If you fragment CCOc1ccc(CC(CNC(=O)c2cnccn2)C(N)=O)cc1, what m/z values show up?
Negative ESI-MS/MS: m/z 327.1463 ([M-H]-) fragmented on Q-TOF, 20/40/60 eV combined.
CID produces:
327.1462 100 <C17H19N4O3->
122.0352 39 <C5H4N3O->
192.1026 28 <C11H14NO2->
119.0499 18 <C8H7O->
309.1365 15 <C17H17N4O2->
204.1032 13 <C12H14NO2->
247.1085 13 <C13H15N2O3->
282.1252 7 <C16H16N3O2->
163.0627 3 <C7H7N4O->
146.0368 2 <C7H4N3O->
Collision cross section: 186.9
